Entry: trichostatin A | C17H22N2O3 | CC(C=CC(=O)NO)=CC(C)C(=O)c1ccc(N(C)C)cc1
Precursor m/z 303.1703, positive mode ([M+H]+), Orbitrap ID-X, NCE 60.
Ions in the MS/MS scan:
strong (>30%): 148.076
medium (5-30%): 42.034 79.054 91.054 93.070 120.081 121.089
weak (<5%): 95.049 105.057 118.065 134.096 148.112
